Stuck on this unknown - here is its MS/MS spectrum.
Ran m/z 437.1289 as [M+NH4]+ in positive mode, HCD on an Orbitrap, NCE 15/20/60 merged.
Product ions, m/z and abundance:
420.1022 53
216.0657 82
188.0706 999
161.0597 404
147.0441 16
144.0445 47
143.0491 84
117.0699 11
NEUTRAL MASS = 419.0951
PRECURSOR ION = C19H22FN4O5S+
FRAGMENTS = 420.1022 C19H19FN3O5S+, 216.0657 C12H10NO3+, 188.0706 C11H10NO2+, 144.0445 C9H6NO+, 143.0491 C10H7O+
NEUTRAL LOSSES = H3N (ammonia from the adduct) to 420.1022
FORMULA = C19H18FN3O5S
RDBE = 12
GROUPS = amide, imide, aniline nitrogen, sulfonamide, benzene ring, aryl fluoride
SMILES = Cc1ccc2c(c1)C(=O)N(C(C)C(=O)Nc1ccc(F)c(NS(C)(=O)=O)c1)C2=O
